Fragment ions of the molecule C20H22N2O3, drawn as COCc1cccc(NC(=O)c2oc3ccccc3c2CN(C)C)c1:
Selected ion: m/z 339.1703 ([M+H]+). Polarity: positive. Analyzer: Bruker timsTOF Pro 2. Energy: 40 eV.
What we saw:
206.097=12
220.077=14
232.075=23
233.083=14
234.092=65
244.076=16
262.087=100
264.100=14
CCS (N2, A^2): 189.5
